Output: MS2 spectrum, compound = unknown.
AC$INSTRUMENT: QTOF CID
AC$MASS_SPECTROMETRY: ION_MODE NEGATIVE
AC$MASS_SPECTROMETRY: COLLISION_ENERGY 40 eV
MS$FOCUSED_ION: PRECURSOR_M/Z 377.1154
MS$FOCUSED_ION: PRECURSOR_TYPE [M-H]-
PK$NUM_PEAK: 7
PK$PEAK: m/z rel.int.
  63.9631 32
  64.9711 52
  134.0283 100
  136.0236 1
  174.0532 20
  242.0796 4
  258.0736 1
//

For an [M-H]- ion, the uncharged species has mass 377.1154 + 1.0073 = 378.1227 Da.
Candidates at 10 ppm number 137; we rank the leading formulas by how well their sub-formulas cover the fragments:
C14H18N8O3S +1.1 ppm, 100%
C12H27ClN2O7S -0.2 ppm, 99%
C11H27N2O8PS +0.3 ppm, 99%
C16H21F3N2O3S +0.5 ppm, 99%
C17H25F2O3PS -0.9 ppm, 99%
Fragment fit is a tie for C16H21F3N2O3S and C14H18N8O3S. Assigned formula C16H21F3N2O3S (+0.5 ppm, RDBE 6).
MS2 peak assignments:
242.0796 C12H11F3NO-, loss of C4H9NO2S
174.0532 C8H7F3N-, loss of C8H13NO3S
134.0283 C4H8NO2S-, loss of C12H12F3NO
64.9711 HO2S-, loss of C16H19F3N2O
63.9631 O2S-, loss of C16H20F3N2O
Substructure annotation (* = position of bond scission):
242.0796 *CCCC(=O)Nc1cc(C)cc(C(F)(F)F)c1
174.0532 *Nc1cc(C)cc(C(F)(F)F)c1
134.0283 *S(=O)(=O)N1CCCC1
Record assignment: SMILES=Cc1cc(NC(=O)CCCS(=O)(=O)N2CCCC2)cc(C(F)(F)F)c1; formula=C16H21F3N2O3S
